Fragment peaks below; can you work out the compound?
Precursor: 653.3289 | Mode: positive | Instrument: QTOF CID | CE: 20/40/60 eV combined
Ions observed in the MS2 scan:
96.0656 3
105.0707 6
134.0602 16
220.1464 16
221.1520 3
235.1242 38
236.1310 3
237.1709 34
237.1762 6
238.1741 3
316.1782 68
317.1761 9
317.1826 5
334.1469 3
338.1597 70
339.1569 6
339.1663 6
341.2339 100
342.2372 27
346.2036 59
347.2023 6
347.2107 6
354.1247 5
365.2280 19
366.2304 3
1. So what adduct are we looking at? [2M+Na]+
2. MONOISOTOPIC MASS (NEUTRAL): 315.1695
3. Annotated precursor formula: C32H42N10NaO4+
4. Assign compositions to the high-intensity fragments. 338.1597 C16H21N5NaO2+, 134.0602 C8H8NO+
5. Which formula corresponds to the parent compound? C16H21N5O2
6. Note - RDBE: 9
7. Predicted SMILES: CCn1cnnc1C1CN(C(=O)c2ccc(C)nc2C)CCO1
